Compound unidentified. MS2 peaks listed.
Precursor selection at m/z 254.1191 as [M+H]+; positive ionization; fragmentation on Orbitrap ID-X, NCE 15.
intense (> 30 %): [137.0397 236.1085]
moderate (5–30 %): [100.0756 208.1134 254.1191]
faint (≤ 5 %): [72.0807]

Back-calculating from [M+H]+, 254.1191 - 1.0073 yields a neutral mass of 253.1118 Da.
8 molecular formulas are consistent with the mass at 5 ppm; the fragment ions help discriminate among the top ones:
C6H16FN7OS -1.1 ppm, 6%
C13H16FNO3 +1.6 ppm, 100%
C10H21Cl2N3 +2.3 ppm, 2%
C10H17F2NO4 -2.9 ppm, 6%
C8H17ClFN5O +5.0 ppm, 6%
With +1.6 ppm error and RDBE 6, C13H16FNO3 fits the fragments better than the alternatives.
Given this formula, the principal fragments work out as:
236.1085 C13H15FNO2+, loss of water (H2O)
208.1134 C12H15FNO+, loss of formic acid (or H2O + CO) (CH2O2)
137.0397 C8H6FO+, loss of C5H11NO2
100.0756 C5H10NO+, loss of C8H7FO2
72.0807 C4H10N+, loss of C9H7FO3
Rough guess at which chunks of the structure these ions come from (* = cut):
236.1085 *C(=O)C(C)(C)CNC(=O)c1ccc(F)cc1C
208.1134 *C(C)(C)CNC(=O)c1ccc(F)cc1C
137.0397 *C(=O)c1ccc(F)cc1C
72.0807 *NCC(*)(C)C
Conclusion: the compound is Cc1cc(F)ccc1C(=O)NCC(C)(C)C(=O)O, formula C13H16FNO3.
